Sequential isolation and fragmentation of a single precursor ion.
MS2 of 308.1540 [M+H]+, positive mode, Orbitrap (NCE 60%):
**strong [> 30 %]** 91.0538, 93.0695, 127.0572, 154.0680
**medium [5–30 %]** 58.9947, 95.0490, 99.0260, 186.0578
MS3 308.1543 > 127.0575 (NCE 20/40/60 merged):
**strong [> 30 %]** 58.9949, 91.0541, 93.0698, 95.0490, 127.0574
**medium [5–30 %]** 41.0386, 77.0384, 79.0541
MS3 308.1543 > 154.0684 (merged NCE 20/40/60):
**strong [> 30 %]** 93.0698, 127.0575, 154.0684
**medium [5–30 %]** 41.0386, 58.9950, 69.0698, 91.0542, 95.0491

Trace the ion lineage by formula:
C14H22N5OS+ -(C6H10N4O)-> C8H12NS+
- What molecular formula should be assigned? C14H21N5OS
- Molecular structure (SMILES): CN(C)C(=O)c1cn[nH]c1NCc1ncc(C(C)(C)C)s1
